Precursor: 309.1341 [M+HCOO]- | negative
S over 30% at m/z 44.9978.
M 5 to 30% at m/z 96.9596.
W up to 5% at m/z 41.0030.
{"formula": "C15H20O4", "class": "Terpene lactones", "smiles": "C=C1C(=O)OC2CC(C)C3CC(=O)C(O)C3(C)CC12", "name": "Peruvinine", "instrument": "Orbitrap ID-X", "collision_energy": "60% (normalized)"}
